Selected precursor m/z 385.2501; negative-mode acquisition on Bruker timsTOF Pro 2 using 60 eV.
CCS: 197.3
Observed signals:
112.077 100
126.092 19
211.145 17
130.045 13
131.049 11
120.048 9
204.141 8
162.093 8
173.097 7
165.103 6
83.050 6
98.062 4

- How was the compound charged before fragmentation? [M-H]-
- Monoisotopic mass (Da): 386.2569
- Assigned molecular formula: C23H34N2O3
- Which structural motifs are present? amide, alcohol, benzene ring, pyrrolidine
- Suggested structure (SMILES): CC(C)C(CC(=O)N1CCC(O)(CNC(=O)C2(C)CCC2)C1)c1ccccc1
